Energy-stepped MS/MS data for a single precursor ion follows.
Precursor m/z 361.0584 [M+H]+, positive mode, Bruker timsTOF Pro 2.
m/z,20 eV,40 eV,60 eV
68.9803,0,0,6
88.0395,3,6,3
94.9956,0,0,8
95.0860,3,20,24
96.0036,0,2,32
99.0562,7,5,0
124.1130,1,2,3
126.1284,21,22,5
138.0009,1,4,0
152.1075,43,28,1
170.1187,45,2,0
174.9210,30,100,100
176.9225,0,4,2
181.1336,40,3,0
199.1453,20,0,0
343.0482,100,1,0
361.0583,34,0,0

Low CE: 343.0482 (C14H20BrN2OS+) most intense. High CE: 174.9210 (C5H4BrS+) most intense.
FRAGMENTS	343.0482 C14H20BrN2OS+; 199.1453 C10H19N2O2+; 181.1336 C10H17N2O+; 174.9210 C5H4BrS+; 170.1187 C9H16NO2+; 152.1075 C9H14NO+; 126.1284 C8H16N+; 96.0036 C5H4S+
FORMULA	C14H21BrN2O2S
SMILES	CN(CC1CCCCC1O)C(=O)NCc1ccc(Br)s1
